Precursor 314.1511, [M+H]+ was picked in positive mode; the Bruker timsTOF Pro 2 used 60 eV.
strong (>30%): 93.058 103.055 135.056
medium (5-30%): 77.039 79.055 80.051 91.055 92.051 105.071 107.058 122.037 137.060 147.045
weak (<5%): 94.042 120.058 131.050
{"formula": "C17H19N3O3", "groups": "methoxy, urea, benzene ring, pyridine", "smiles": "COc1cccc2c1OCC(NC(=O)NCc1cccnc1)C2", "name": "3-(8-methoxy-3,4-dihydro-2H-1-benzopyran-3-yl)-1-[(pyridin-3-yl)methyl]urea"}
